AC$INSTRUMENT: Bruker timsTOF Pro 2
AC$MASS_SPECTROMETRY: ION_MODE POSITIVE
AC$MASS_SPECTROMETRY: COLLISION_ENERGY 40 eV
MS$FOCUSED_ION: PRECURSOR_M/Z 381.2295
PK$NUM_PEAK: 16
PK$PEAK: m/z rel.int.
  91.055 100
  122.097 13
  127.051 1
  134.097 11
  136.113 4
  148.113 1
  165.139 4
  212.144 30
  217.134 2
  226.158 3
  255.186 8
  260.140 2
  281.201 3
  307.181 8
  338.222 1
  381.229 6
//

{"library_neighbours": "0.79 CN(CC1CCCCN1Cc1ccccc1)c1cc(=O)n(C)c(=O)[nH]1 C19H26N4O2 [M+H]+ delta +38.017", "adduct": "[M+H]+", "candidate_formulas": "C12H29FN10OS (-2.2 ppm), C22H28N4O2 (+2.6 ppm), C18H34ClFN2O3 (-5.2 ppm), C19H29F5N2 (-7.5 ppm), C15H33N4O5P (+8.9 ppm); 43 CHNOPSFCl formulas within 10 ppm", "formula": "C22H28N4O2", "precursor_ion": "C22H29N4O2+", "fragments": "212.144 C15H18N+; 122.097 C8H12N+; 91.055 C7H7+", "smiles": "Cn1c(=O)cc(N2CC34CCCCC3(CN(Cc3ccccc3)C4)C2)[nH]c1=O"}
